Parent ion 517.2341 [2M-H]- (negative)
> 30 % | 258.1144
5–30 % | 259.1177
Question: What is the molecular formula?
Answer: C15H17NO3
Question: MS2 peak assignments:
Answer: 258.1144 C15H16NO3-
Question: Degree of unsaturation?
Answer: 8
Question: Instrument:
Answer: Bruker timsTOF Pro 2
Question: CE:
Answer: 20 eV
Question: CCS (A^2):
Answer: 226.4
